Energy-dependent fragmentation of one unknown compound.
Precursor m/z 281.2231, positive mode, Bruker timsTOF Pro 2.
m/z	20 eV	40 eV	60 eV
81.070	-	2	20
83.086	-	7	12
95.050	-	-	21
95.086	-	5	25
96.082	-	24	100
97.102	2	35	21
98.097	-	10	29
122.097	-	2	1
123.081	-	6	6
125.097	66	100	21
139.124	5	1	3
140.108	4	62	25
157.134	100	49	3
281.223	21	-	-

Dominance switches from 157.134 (C8H17N2O+) to 96.082 (C6H10N+) across the collision energy range.
- Which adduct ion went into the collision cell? [M+H]+
- What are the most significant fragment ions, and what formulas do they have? 157.134 C8H17N2O+, 140.108 C8H14NO+, 125.097 C8H13O+, 98.097 C6H12N+, 97.102 C7H13+, 96.082 C6H10N+, 95.086 C7H11+, 95.050 C6H7O+
- Empirical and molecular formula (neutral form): C16H28N2O2
- SMILES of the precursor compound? CC1(C)C(C(=O)N2CCCC(CC(N)=O)CC2)C1(C)C
